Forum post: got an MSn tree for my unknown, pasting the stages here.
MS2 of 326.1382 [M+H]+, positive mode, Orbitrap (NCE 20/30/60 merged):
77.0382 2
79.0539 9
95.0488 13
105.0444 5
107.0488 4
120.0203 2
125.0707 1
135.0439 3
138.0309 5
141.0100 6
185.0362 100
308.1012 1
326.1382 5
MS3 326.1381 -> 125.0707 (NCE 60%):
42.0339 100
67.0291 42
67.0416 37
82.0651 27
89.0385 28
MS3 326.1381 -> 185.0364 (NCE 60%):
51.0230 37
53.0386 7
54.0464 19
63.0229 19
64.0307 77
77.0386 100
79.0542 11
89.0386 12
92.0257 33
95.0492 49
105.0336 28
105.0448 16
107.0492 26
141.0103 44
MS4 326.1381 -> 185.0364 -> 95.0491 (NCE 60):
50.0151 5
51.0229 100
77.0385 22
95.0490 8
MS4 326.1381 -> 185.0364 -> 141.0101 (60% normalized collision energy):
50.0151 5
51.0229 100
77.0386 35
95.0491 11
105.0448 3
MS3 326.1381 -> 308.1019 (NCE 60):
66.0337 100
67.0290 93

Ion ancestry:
C14H21ClN5O2+ -(C5H11N5)-> C9H10ClO2+ -(C2H4O)-> C7H6ClO+
C14H21ClN5O2+ -(H4N)-> C14H17ClN4O2+
Q: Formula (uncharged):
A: C14H20ClN5O2
Q: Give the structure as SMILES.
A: CCCCn1nnnc1NCc1cc(Cl)c(OC)c(OC)c1
